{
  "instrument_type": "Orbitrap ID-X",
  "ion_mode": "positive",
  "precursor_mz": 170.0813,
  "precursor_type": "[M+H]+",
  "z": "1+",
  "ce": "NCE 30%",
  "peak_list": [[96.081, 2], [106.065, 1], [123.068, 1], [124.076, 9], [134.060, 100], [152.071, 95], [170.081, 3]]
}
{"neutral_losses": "H2O (water) to 152.071, H4O2 (two waters) to 134.060", "formula": "C8H11NO3", "groups": "alcohol; pyridine", "smiles": "Cc1ncc(CO)c(CO)c1O", "name": "pyridoxine", "reported_from": "Homo sapiens, Escherichia coli"}
